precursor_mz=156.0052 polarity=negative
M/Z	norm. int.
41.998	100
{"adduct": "[M-H]-", "formula": "C4H3N3O4", "class": "Organoheterocyclic compounds > Triazines > Triazinones", "smiles": "n1c(C(=O)O)[nH]c(=O)[nH]c1=O", "name": "Oxonic Acid", "instrument": "Orbitrap ID-X", "collision_energy": "NCE 60"}
